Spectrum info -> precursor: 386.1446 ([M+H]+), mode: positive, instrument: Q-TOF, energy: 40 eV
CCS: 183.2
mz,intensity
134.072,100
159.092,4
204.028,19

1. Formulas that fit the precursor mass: C16H18F3N5O3 (+3.0 ppm), C12H22F6N3O2P (+5.0 ppm), C13H27N3O6S2 (+8.3 ppm); 106 CHNOPSFCl formulas within 10 ppm
2. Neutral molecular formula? C16H18F3N5O3
3. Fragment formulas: 204.028 C8H5F3NO2+
4. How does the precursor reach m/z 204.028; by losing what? C8H14N4O
5. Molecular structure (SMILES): O(CC(F)(F)F)c1ncccc1C(=O)NC1CCc2nc(COC)nn2C1
